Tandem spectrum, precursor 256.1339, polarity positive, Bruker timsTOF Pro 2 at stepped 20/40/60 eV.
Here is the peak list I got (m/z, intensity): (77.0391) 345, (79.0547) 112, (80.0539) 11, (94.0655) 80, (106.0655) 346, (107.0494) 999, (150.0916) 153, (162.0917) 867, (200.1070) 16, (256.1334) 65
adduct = [M+H]+
formula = C16H17NO2
smiles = CCC(=O)Nc1cccc(COc2ccccc2)c1
